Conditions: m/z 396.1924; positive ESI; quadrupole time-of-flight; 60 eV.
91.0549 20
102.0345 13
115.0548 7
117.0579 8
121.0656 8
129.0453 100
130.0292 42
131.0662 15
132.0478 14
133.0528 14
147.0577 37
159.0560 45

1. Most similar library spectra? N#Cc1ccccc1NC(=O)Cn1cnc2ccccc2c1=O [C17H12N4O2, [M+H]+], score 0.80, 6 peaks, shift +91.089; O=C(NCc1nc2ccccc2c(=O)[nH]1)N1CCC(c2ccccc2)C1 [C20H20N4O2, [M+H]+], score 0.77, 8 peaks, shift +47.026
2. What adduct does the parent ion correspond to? [M+H]+
3. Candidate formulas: C15H31ClN5O3P (-0.5 ppm), C22H25N3O4 (+1.6 ppm), C17H26ClN7O2 (+3.7 ppm), C18H31ClFNO5 (-6.0 ppm); 83 CHNOPSFCl formulas within 10 ppm
4. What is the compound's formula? C22H25N3O4
5. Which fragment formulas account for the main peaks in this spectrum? 159.0560 C9H7N2O+; 130.0292 C8H4NO+; 129.0453 C8H5N2+
6. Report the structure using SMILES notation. C(C(=O)NCC(OC(C)C)c1ccccc1OC)n1cnc2ccccc2c1=O
